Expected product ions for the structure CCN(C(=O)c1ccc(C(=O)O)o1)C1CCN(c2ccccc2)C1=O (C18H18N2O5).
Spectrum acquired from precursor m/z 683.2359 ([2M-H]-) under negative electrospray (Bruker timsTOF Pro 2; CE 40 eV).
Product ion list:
>30%: 297.1245 [C17H17N2O3-] / 341.1139 [C18H17N2O5-]
5-30%: 204.0670 [C11H10NO3-] / 279.1144 [C17H15N2O2-]
<5%: 192.0667 [C10H10NO3-] / 253.1355 [C16H17N2O-]
CCS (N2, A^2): 245.8
